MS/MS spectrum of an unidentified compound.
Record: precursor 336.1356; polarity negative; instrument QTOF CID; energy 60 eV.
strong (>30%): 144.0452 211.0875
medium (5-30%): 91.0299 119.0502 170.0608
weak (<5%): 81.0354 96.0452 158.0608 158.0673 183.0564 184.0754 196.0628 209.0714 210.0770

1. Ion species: [M-H]-
2. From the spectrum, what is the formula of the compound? C19H19N3O3
3. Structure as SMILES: O=C1CCCC(C(=O)Nc2cccc(-c3ccc4c(c3)CCO4)n2)N1
